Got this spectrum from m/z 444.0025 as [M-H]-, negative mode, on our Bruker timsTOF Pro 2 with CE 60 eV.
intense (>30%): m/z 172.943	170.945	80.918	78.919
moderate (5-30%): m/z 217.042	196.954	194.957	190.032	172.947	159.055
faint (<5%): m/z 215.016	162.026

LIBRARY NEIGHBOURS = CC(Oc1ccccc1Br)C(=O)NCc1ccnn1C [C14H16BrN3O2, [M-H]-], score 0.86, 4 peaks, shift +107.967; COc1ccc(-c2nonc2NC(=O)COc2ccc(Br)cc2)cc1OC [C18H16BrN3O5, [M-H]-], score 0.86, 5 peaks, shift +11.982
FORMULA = C19H16BrN3O3S
PRECURSOR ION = C19H15BrN3O3S-
FRAGMENTS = 217.042 C11H9N2OS-; 170.945 C6H4BrO-; 78.919 Br-
SMILES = CC(=O)Nc1ccc(-c2csc(NC(=O)COc3ccc(Br)cc3)n2)cc1
NAME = 2-(4-bromophenoxy)-N-[4-(4-acetamidophenyl)-1,3-thiazol-2-yl]acetamide
